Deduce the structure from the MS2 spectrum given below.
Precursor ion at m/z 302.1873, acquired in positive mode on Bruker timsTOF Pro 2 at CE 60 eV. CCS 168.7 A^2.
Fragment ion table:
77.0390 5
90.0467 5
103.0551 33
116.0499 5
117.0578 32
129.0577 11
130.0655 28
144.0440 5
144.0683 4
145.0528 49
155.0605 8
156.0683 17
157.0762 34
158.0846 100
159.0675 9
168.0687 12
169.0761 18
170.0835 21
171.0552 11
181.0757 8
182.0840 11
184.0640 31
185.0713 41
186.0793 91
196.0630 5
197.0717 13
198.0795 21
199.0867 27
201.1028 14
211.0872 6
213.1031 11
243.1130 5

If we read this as [M+H]+, the neutral should be 302.1873 - 1.0073 = 301.1800 Da.
Within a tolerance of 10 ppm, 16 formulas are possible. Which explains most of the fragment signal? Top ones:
C15H28NO3P -2.2 ppm, 44%
C8H25FN7O2P +2.9 ppm, 41%
C17H23N3O2 +3.3 ppm, 95%
C12H24ClN7 +6.1 ppm, 46%
C10H20FN9O +8.4 ppm, 85%
Note: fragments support C17H23N3O2 best. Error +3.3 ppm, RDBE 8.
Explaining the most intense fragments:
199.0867 C12H11N2O+, loss of C5H13NO
186.0793 C11H10N2O+, loss of C6H14NO
185.0713 C11H9N2O+, loss of C6H15NO
184.0640 C11H8N2O+, loss of C6H16NO
158.0846 C10H10N2+, loss of C7H14NO2
157.0762 C10H9N2+, loss of C7H15NO2
145.0528 C9H7NO+, loss of C8H17N2O
130.0655 C9H8N+, loss of C8H16N2O2
117.0578 C8H7N+, loss of C9H17N2O2
Annotation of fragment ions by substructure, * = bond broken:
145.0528 *Oc1cccc2c(*)nccc12
130.0655 *c1cccc2c(*)nccc12
Taken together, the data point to COc1cccc2c(N3CCOC(CN(C)C)C3)nccc12 (C17H23N3O2).
